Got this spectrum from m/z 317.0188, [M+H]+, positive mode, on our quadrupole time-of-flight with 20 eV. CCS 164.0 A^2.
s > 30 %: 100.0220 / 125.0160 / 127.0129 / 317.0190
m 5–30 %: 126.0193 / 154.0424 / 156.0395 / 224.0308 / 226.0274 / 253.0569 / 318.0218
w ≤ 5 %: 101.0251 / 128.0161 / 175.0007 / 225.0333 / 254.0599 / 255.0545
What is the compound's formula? C12H13ClN2O2S2
Tentative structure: O=S(=O)(Cc1ccccc1Cl)NCCc1nccs1
Annotated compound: 1-(2-chlorophenyl)-N-[2-(1,3-thiazol-2-yl)ethyl]methanesulfonamide
